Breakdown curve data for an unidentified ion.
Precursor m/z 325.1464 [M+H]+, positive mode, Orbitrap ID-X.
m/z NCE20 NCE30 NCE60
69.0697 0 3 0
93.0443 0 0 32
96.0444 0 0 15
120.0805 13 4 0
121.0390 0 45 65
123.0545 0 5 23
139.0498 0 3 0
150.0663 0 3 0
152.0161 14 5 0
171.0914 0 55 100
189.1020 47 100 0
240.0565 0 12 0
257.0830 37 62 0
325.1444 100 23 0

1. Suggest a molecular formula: C18H17FN4O
2. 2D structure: Fc1cccc(-c2noc(-c3cccnc3NC3CCCC3)n2)c1
3. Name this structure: N-cyclopentyl-3-[3-(3-fluorophenyl)-1,2,4-oxadiazol-5-yl]pyridin-2-amine
